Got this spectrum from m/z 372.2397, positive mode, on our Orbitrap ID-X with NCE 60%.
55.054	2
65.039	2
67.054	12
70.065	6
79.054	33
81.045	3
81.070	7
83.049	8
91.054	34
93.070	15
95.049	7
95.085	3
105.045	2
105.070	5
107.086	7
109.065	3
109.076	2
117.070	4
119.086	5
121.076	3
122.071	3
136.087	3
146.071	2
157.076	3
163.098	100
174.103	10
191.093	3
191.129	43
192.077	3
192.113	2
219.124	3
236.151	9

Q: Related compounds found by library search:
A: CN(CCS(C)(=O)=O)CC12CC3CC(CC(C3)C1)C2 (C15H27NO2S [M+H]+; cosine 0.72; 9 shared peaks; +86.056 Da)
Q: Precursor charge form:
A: [M+H]+
Q: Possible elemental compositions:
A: C20H29N5O2 (+0.8 ppm), C15H32F3N5S (-1.7 ppm), C17H35F2NO3S (+5.0 ppm); 16 CHNOPSFCl formulas within 5 ppm
Q: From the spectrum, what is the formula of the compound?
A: C20H29N5O2
Q: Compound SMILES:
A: Cc1nc(C(=O)N2CC=CCC23CCOCC3)nc(N2CCC(N)C2)c1C
